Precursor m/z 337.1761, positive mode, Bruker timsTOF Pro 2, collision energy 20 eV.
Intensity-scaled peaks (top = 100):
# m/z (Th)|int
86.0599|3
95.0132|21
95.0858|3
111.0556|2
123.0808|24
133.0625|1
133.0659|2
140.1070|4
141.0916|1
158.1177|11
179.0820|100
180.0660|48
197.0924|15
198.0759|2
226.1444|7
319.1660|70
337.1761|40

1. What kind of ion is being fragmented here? [M+H]+
2. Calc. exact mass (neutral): 336.1685
3. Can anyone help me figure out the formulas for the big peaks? 319.1660 C17H23N2O4+, 180.0660 C9H10NO3+, 179.0820 C9H11N2O2+, 123.0808 C8H11O+, 95.0132 C5H3O2+
4. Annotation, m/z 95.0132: C5H3O2+
5. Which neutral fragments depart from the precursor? H2O (water) to 319.1660
6. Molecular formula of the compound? C17H24N2O5
7. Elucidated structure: O=C(CCCNC(=O)c1ccco1)NC1CCCCCC1C(=O)O
8. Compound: 2-{4-[(furan-2-yl)formamido]butanamido}cycloheptane-1-carboxylic acid
